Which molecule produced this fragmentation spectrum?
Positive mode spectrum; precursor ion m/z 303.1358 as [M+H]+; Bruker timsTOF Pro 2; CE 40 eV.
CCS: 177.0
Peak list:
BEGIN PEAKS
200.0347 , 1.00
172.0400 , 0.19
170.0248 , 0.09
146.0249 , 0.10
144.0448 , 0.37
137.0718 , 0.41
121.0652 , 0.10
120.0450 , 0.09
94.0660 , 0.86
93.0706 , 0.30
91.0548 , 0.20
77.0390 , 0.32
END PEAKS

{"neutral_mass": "302.1267", "precursor_ion": "C16H19N2O4+", "fragments": "200.0347 C11H6NO3+, 172.0400 C10H6NO2+, 144.0448 C9H6NO+, 137.0718 C7H9N2O+, 94.0660 C6H8N+, 93.0706 C7H9+, 91.0548 C7H7+, 77.0390 C6H5+", "diagnostic_ions": "77.0390 = phenyl", "formula": "C16H18N2O4", "rdbe": "9", "groups": "carboxylic acid, amide, benzene ring", "smiles": "NC(=O)c1cccc(NC(=O)C2(C(=O)O)CC3(CCC3)C2)c1"}
